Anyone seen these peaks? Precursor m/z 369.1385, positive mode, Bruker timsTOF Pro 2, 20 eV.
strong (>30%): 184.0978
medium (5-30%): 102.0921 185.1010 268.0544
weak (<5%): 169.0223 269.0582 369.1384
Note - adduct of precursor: [M+H]+. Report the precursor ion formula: C18H23ClFN2O3+. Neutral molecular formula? C18H22ClFN2O3. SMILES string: O=C(CCC(=O)N1CCC(O)CC1)NC1CC1c1c(F)cccc1Cl. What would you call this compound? N-[(1R,2S)-2-(2-chloro-6-fluorophenyl)cyclopropyl]-4-(4-hydroxypiperidin-1-yl)-4-oxobutanamide.
